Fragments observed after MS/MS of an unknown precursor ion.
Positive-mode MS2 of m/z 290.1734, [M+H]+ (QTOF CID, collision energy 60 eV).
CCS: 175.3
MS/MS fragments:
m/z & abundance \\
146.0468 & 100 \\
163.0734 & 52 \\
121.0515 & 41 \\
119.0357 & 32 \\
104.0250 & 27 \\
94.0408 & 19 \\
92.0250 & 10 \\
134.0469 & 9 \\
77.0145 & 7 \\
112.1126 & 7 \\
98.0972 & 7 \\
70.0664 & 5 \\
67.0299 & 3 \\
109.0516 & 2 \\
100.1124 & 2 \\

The [M+H]+ assignment implies a neutral mass of 290.1734 - 1.0073 = 289.1661 Da.
15 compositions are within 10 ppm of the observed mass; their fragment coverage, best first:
C13H19N7O +3.5 ppm, 100%
C10H20FN7O2 -0.4 ppm, 90%
C17H23NO3 -5.8 ppm, 63%
C15H22F3NO +2.7 ppm, 45%
Top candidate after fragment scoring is C13H19N7O at +3.5 ppm with RDBE 8.
Consistent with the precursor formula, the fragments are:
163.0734 C6H7N6+, loss of C7H13NO
146.0468 C6H4N5+, loss of C7H16N2O
134.0469 C5H4N5+, loss of C8H16N2O
119.0357 C5H3N4+, loss of C8H17N3O
112.1126 C7H14N+, loss of C6H6N6O
98.0972 C6H12N+, loss of C7H8N6O
70.0664 C4H8N+, loss of C9H12N6O
Matched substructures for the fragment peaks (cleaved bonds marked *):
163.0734 *Cn1cnc2c(N)nc(N)nc21
98.0972 *N1CCC(C)CC1
Confirmed: CC1CCN(C(=O)Cn2cnc3c(N)nc(N)nc32)CC1 (C13H19N7O).
